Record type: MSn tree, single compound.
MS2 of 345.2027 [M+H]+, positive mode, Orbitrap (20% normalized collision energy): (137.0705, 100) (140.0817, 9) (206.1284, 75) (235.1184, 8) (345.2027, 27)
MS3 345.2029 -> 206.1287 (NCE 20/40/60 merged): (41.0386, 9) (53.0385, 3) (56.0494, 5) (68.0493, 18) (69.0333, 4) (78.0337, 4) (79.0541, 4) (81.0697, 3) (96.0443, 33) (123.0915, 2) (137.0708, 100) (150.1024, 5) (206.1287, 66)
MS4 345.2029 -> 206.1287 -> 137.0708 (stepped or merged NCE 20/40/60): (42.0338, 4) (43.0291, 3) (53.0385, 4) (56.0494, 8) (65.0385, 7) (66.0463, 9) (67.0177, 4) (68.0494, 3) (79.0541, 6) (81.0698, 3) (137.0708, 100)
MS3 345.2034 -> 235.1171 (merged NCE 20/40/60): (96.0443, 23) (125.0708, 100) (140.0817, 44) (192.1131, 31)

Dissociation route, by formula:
C17H25N6O2+ -(C6H9N3O)-> C11H16N3O+ -(C4H7N)-> C7H9N2O+
C17H25N6O2+ -(C6H10N2)-> C11H15N4O2+
FORMULA: C17H24N6O2
SMILES: Cc1nn(C)c(C)c1C(=O)N1CCC(Oc2ccc(N(C)C)nn2)C1
